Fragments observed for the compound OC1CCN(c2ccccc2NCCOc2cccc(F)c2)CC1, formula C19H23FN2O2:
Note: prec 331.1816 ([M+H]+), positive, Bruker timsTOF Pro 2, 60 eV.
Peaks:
strong (>30%): 119.0608 131.0608 132.0686 133.0766 145.0767 147.0923 173.1079
medium (5-30%): 92.0497 95.0297 106.0654 107.0626 108.0683 118.0530 118.0658 121.0758 130.0654 146.0837 159.0925
CCS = 173.5
